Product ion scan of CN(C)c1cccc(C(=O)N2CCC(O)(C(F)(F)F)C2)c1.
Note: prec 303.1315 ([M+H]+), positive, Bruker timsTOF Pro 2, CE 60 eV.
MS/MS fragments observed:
77.039 100
105.058 74
120.081 61
91.055 46
104.050 44
79.055 36
91.036 23
109.026 23
89.020 20
118.065 18
116.031 14
103.055 11
119.073 10
90.015 9
93.070 9
71.030 9
92.050 9
68.995 7
80.050 6
110.022 5
